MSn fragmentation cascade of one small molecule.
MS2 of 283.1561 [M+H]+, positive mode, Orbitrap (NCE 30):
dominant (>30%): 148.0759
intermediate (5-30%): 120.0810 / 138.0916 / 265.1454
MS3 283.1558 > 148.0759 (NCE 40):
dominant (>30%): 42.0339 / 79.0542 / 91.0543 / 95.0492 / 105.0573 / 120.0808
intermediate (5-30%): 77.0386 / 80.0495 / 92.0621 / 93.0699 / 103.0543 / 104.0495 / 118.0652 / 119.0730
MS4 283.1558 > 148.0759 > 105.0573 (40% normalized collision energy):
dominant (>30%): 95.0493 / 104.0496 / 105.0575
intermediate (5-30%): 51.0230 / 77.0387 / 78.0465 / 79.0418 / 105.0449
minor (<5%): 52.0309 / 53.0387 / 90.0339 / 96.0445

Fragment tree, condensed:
C16H19N4O+ -(C7H9N3)-> C9H10NO+ -(C2H3O)-> C7H7N+
1. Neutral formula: C16H18N4O
2. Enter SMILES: CN(C)c1cccc(C(=O)Nc2nccnc2C2CC2)c1
